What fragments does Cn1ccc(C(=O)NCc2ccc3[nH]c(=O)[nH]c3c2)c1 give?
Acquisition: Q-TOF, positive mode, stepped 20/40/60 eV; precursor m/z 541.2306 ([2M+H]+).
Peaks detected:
Peak m/z	norm. int.
82.065	4
83.036	3
108.043	25
125.072	7
147.056	100
